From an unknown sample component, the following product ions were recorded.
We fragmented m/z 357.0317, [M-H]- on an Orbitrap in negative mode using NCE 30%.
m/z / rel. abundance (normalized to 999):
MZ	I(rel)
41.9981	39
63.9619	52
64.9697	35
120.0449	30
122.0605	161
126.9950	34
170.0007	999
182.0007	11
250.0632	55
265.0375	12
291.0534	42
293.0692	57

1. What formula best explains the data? C14H15ClN2O5S
2. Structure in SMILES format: NC(=O)C1CCS(=O)(=O)C12CN(C(=O)c1ccc(Cl)c(O)c1)C2
3. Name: 2-(4-chloro-3-hydroxybenzoyl)-5,5-dioxo-5lambda6-thia-2-azaspiro[3.4]octane-8-carboxamide
